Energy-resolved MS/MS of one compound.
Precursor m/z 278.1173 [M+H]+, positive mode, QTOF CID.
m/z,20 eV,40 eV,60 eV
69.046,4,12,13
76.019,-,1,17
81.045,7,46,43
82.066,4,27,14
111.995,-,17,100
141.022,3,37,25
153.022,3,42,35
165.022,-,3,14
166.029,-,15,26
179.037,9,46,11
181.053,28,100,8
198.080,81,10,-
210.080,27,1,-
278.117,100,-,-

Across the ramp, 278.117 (C13H17ClN5+) is the base peak at the low end and 111.995 (C5H3ClN+) at the high end.
1. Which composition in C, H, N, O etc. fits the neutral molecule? C13H16ClN5
2. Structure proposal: Clc1cccnc1N1CCC(NCc2ncc[nH]2)C1
